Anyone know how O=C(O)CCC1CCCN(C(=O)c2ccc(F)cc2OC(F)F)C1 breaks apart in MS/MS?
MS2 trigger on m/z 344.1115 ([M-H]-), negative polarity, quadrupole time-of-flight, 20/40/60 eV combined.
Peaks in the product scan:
mz	111.026	155.015	156.104	232.115	250.125	276.105	294.115	344.112
Relative	39	17	30	10	45	61	86	100
